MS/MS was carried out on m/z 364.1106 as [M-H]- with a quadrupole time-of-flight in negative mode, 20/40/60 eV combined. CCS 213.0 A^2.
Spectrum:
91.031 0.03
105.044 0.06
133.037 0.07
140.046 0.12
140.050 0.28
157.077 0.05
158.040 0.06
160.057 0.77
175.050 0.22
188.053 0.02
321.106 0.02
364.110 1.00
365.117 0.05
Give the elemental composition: C20H16FN3O3. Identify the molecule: N-(4-acetamidophenyl)-1-(3-fluorophenyl)-6-oxo-1,6-dihydropyridine-3-carboxamide. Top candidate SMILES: CC(=O)Nc1ccc(NC(=O)c2ccc(=O)n(-c3cccc(F)c3)c2)cc1.
